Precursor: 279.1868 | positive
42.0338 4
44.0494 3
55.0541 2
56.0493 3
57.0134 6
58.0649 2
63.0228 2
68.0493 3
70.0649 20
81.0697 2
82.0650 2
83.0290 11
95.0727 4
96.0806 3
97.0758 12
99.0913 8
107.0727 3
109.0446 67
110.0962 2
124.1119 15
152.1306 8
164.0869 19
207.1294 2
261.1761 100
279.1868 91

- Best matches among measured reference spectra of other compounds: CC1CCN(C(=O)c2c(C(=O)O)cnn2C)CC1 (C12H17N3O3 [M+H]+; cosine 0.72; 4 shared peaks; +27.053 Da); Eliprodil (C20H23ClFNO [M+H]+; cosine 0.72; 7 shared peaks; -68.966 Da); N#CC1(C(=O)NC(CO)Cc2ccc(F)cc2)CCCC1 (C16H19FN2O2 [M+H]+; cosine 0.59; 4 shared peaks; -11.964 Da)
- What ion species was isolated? [M+H]+
- Which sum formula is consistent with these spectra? C16H23FN2O
- Which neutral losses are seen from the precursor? H2O (water) to 261.1761
- Identify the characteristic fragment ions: 109.0446 = fluorobenzyl
- Putative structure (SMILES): OC(CN1CCN(Cc2ccccc2F)CC1)C1CC1
- MS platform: Orbitrap ID-X, MSn scans merged into one pseudo-MS2
- CE: NCE 20/30/40/60 merged
